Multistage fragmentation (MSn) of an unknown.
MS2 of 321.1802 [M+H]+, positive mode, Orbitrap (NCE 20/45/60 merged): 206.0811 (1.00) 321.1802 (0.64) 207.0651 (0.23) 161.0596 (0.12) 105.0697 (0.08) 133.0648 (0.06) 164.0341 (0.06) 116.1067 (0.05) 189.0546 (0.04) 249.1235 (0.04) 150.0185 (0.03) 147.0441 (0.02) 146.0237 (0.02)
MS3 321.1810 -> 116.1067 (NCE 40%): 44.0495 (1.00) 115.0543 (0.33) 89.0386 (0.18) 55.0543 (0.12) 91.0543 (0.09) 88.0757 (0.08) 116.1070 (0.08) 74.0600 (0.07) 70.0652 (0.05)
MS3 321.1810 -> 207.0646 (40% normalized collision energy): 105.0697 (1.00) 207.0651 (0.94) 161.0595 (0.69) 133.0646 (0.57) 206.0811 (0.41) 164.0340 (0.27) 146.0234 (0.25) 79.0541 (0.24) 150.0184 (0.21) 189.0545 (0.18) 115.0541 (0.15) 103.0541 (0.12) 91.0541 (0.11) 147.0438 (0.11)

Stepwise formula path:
C17H25N2O4+ -(C11H11NO3)-> C6H14NO+
C17H25N2O4+ -(C6H14N2)-> C11H11O4+
Formula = C17H24N2O4
Smiles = CC1CCOCCN1C(=O)c1coc2c1C(=O)NCC(C)(C)C2
